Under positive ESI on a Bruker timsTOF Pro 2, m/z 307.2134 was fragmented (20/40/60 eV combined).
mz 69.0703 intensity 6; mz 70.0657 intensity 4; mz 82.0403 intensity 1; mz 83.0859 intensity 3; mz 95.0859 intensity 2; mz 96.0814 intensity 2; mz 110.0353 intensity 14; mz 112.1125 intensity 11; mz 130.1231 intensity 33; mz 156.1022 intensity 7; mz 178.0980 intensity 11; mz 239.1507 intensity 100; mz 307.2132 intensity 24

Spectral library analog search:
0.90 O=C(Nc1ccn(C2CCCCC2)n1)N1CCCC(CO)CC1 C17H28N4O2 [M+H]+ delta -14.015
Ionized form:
[M+H]+
Empirical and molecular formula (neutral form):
C16H26N4O2
Annotate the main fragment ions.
239.1507 C11H19N4O2+, 178.0980 C9H12N3O+, 156.1022 C8H14NO2+, 130.1231 C7H16NO+, 112.1125 C7H14N+, 110.0353 C4H4N3O+, 70.0657 C4H8N+, 69.0703 C5H9+
Compound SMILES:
CC(C1CC1)n1cc(NC(=O)N2CCC(C)(CO)CC2)cn1
Identified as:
N-[1-(1-cyclopropylethyl)-1H-pyrazol-4-yl]-4-(hydroxymethyl)-4-methylpiperidine-1-carboxamide
